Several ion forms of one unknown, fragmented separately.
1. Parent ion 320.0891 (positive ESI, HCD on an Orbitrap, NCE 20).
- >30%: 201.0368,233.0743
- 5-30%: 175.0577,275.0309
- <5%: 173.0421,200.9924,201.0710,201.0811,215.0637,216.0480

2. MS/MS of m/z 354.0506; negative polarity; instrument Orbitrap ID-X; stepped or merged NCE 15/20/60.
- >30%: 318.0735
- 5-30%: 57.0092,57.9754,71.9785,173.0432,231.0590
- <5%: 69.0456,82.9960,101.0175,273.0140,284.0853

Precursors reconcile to 319.0818 from 320.0891 as [M+H]+; 319.0812 from 354.0506 as [M+Cl]-.
{"formula": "C15H17N3OS2", "fragments": "from the [M+Cl]- precursor, 318.0735 C15H16N3OS2-; 231.0590 C12H11N2OS-; 71.9785 CN2S-; 57.9754 CNS-; 57.0092 CHN2O-", "smiles": "CCNC(=S)NNC(=O)c1csc(C)c1-c1ccccc1"}
